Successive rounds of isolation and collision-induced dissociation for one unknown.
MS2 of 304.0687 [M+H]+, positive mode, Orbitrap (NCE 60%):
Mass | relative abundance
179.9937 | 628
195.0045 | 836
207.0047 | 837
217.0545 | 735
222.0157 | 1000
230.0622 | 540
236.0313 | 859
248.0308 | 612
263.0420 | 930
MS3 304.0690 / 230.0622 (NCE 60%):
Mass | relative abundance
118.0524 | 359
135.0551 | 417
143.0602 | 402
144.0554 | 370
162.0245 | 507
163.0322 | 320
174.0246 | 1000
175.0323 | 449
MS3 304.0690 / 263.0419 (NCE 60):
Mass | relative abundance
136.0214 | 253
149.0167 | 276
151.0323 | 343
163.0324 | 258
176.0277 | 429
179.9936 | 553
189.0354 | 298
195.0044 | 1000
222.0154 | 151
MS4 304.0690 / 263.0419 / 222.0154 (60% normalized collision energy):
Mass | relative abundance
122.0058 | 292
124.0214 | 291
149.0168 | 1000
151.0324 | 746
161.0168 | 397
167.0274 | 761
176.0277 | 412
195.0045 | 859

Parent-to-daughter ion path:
C13H14N5S2+, minus C2H3N gives C11H11N4S2+, minus C2H3N gives C9H8N3S2+
Question: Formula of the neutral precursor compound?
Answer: C13H13N5S2
Question: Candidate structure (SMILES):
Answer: CNc1nc(-c2cccc(-c3csc(NC)n3)n2)cs1
